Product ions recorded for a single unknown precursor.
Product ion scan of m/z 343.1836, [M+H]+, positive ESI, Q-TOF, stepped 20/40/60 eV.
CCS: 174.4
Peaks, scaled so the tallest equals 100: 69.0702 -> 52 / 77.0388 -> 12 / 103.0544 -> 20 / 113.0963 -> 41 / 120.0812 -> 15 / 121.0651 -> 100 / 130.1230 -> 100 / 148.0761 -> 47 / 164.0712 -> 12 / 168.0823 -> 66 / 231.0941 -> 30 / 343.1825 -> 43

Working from [M+H]+: M = 343.1836 - 1.0073 = 342.1763 Da.
Mass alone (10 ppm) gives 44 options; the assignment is C17H24F2N2O3, error +2.4 ppm, RDBE 6.
Fragment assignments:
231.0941 C10H13F2N2O2+, loss of C7H12O
168.0823 C9H11FNO+, loss of C8H14FNO2
148.0761 C9H10NO+, loss of C8H15F2NO2
130.1230 C7H16NO+, loss of C10H9F2NO2
121.0651 C8H9O+, loss of C9H16F2N2O2
120.0812 C8H10N+, loss of C9H15F2NO3
113.0963 C7H13O+, loss of C10H12F2N2O2
103.0544 C8H7+, loss of C9H18F2N2O3
69.0702 C5H9+, loss of C12H16F2N2O3
Here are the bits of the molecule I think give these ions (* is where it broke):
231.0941 *NC(=O)NCCc1ccccc1OC(F)F
148.0761 *C(=O)NCCc1ccccc1*
130.1230 *NC1CC(C)OC(C)C1
121.0651 *CCc1ccccc1O*
The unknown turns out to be 1-{2-[2-(difluoromethoxy)phenyl]ethyl}-3-(2,6-dimethyloxan-4-yl)urea; its formula is C17H24F2N2O3 and its SMILES is CC1CC(NC(=O)NCCc2ccccc2OC(F)F)CC(C)O1.
The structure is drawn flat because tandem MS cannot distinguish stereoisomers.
